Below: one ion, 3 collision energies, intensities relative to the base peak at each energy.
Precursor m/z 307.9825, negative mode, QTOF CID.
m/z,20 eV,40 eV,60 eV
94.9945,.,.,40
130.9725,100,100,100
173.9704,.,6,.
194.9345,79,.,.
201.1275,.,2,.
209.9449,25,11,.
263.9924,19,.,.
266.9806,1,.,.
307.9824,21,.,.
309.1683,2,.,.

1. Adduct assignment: [M-H]-
2. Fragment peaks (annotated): 263.9924 C9H11ClNO2S2-, 209.9449 C5H5ClNO2S2-, 194.9345 C5H4ClO2S2-, 130.9725 C5H4ClS-, 94.9945 C5H3S-
3. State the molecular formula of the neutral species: C10H12ClNO4S2
4. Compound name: 3-(5-chloro-4-methylthiophene-2-sulfonamido)cyclobutane-1-carboxylic acid
5. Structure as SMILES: Cc1cc(S(=O)(=O)NC2CC(C(=O)O)C2)sc1Cl
